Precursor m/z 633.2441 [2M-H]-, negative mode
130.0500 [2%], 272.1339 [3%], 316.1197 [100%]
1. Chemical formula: C17H19NO5
2. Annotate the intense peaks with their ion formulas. 316.1197 C17H18NO5-
3. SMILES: Cc1ccc2c(CC(=O)N3CCOCC3C(=O)O)coc2c1C
4. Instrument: Bruker timsTOF Pro 2
5. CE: 20 eV
6. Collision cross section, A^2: 238.4
